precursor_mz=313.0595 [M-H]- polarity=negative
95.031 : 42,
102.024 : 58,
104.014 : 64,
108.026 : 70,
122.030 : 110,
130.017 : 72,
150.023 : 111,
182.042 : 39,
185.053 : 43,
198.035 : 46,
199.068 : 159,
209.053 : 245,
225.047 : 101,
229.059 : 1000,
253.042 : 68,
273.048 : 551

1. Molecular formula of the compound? C14H10F4N2O2
2. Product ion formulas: 273.048 C14H7F2N2O2-; 229.059 C13H7F2N2-; 199.068 C12H8FN2-
3. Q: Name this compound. 4-fluoro-N-[2-oxo-1-(2,2,2-trifluoroethyl)-1,2-dihydropyridin-3-yl]benzamide
4. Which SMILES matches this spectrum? O=C(Nc1cccn(CC(F)(F)F)c1=O)c1ccc(F)cc1
5. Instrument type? Bruker timsTOF Pro 2
6. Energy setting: 40 eV
7. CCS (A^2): 165.7
